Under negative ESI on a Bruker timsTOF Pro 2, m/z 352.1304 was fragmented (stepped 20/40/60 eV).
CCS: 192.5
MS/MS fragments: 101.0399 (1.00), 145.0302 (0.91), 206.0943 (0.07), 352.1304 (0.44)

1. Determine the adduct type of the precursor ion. [M-H]-
2. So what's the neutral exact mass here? 353.1376
3. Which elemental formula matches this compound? C19H19N3O4
4. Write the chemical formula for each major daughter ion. 206.0943 C10H12N3O2-, 145.0302 C9H5O2-, 101.0399 C8H5-
5. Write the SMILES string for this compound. Cc1nn(C)cc1C1OCCC1NC(=O)c1cc2ccccc2c(=O)o1
